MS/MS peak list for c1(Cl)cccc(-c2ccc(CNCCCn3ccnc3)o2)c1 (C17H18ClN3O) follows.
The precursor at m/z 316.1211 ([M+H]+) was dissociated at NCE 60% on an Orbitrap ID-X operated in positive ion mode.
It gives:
strong (>30%): 191.0259 [C11H8ClO+]
medium (5-30%): 128.0622 [C10H8+] 155.0606
weak (<5%): 145.0650 [C10H9O+] 163.0310 [C10H8Cl+]
